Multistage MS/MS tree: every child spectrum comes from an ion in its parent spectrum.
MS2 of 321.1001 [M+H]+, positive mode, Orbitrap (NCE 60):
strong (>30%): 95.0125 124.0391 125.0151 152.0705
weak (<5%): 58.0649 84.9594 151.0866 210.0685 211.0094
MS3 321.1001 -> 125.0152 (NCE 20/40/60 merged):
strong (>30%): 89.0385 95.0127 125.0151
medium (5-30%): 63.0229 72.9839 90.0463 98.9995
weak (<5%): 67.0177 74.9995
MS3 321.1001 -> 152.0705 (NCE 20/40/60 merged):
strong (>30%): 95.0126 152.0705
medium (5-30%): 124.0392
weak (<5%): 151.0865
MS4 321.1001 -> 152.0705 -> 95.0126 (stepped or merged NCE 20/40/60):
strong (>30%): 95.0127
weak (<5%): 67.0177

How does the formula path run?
C16H18ClN2O3+ -(C9H12N2O3)-> C7H6Cl+
C16H18ClN2O3+ -(C8H8ClNO)-> C8H10NO2+ -(C3H7N)-> C5H3O2+
Q: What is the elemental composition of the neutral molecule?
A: C16H17ClN2O3
Q: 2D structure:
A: O=C(Cc1ccc(Cl)cc1)NCCCNC(=O)c1ccco1
Q: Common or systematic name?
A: N-(3-{[(4-chlorophenyl)acetyl]amino}propyl)furan-2-carboxamide
